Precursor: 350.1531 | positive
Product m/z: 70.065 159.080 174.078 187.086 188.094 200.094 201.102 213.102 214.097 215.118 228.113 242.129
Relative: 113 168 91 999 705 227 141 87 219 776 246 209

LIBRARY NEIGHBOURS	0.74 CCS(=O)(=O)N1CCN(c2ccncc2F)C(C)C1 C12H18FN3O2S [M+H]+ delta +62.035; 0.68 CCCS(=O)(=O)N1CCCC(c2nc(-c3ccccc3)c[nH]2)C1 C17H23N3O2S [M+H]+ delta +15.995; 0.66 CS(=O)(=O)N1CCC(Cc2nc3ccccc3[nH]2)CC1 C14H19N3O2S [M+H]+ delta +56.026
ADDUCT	[M+H]+
CANDIDATE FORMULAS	C17H23N3O3S (-0.5 ppm), C16H25ClFNO4 (+0.6 ppm), C14H27ClF3NOS (+1.2 ppm), C17H20F5NO (-2.0 ppm); 31 CHNOPSFCl formulas within 5 ppm
FORMULA	C17H23N3O3S
FRAGMENTS	242.129 C14H16N3O+, 228.113 C13H14N3O+, 215.118 C13H15N2O+, 214.097 C12H12N3O+, 201.102 C12H13N2O+, 200.094 C12H12N2O+, 188.094 C11H12N2O+, 187.086 C11H11N2O+
NAME	2-(3-METHOXYPHENYL)-5-(PROPANE-1-SULFONYL)-4H,5H,6H,7H,8H-PYRAZOLO[1,5-A][1,4]DIAZEPINE
SMILES	CCCS(=O)(=O)N1CCCn2nc(-c3cccc(OC)c3)cc2C1
INSTRUMENT	Orbitrap ID-X
COLLISION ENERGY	60% (normalized)
